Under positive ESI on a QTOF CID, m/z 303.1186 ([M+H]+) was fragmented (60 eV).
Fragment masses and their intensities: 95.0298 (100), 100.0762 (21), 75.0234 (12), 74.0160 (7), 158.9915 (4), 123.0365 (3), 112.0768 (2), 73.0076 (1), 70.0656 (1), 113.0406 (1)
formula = C13H19FN2O3S
smiles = c1cc(F)cc(S(=O)(=O)NCCCN2CCOCC2)c1
